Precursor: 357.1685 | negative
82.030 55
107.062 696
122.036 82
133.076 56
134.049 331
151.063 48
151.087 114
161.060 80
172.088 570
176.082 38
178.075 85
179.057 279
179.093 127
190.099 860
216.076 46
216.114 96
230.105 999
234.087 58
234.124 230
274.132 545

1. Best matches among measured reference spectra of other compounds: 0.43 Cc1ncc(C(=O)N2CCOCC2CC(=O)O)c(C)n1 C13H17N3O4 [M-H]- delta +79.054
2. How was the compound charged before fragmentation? [M-H]-
3. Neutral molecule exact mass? 358.1753
4. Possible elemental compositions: C17H22N6O3 (+1.2 ppm), C12H25F3N6OS (-1.4 ppm), C17H22F4N4 (-6.4 ppm); 63 CHNOPSFCl formulas within 10 ppm
5. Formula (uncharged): C17H22N6O3
6. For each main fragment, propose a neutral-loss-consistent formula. 230.105 C11H12N5O-, 190.099 C10H12N3O-, 107.062 C6H7N2-
7. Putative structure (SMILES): n1(C)cc(N2CCN(C(=O)c3n[nH]c4c3CC(C)OC4C)CC2=O)cn1
8. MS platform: Bruker timsTOF Pro 2
9. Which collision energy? 40 eV
10. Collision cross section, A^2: 195.6
